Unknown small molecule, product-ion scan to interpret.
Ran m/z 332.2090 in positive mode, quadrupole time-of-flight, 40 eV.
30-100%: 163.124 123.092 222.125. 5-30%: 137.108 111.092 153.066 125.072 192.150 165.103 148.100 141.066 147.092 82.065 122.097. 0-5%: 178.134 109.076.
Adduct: [M+H]+
Formula: C17H25N5O2
Smiles: Cc1nn(C)c(C)c1C1CCCN1Cc1cc(=O)n(C)c(=O)n1C
